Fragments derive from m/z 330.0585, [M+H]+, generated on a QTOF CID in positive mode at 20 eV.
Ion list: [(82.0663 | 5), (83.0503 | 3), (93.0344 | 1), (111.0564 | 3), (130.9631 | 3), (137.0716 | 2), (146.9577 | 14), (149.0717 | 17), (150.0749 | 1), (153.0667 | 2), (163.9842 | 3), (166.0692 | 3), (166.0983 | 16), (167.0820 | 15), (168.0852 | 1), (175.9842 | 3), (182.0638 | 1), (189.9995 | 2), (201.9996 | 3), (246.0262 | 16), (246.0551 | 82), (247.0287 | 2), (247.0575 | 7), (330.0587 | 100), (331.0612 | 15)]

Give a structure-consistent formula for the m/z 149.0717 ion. C8H9N2O+
What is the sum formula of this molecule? C12H15N3O4S2
Key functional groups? sulfonamide, thiophene
Please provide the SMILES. n1oc(C2CCC(CNS(=O)(=O)c3cccs3)O2)nc1C
Best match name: N-{[(2R,5S)-5-(3-methyl-1,2,4-oxadiazol-5-yl)oxolan-2-yl]methyl}thiophene-2-sulfonamide
